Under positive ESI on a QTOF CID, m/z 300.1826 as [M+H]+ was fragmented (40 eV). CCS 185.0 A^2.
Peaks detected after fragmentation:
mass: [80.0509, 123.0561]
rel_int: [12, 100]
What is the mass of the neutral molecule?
299.1746
Elemental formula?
C16H21N5O
Assign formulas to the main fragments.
123.0561 C6H7N2O+; 80.0509 C5H6N+
Structure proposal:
Cc1nn(C)cc1C(=O)N1CCN(Cc2ccncc2)CC1
